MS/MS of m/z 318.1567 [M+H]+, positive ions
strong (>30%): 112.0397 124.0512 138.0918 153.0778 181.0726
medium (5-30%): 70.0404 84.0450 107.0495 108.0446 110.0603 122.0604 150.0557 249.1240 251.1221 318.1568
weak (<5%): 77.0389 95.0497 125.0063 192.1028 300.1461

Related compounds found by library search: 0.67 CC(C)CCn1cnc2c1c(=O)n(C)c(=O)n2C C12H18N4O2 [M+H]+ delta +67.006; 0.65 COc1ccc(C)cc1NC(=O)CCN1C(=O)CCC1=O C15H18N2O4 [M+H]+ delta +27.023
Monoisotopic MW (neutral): 317.1488
Candidate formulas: C15H19N5O3 (+2.0 ppm), C13H24N3O4P (-3.2 ppm), C15H19F4N3 (-6.6 ppm); 31 CHNOPSFCl formulas within 10 ppm
Based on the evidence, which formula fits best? C15H19N5O3
Rings/DBs: 9
Which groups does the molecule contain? amide; benzene ring
Connectivity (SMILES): CCOc1ccc(NC(=O)CNC(=O)CCn2cncn2)cc1
Proper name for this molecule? N-{[(4-ethoxyphenyl)carbamoyl]methyl}-3-(1H-1,2,4-triazol-1-yl)propanamide
Which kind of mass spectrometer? Bruker timsTOF Pro 2
Which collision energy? stepped 20/40/60 eV
Collision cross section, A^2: 172.2
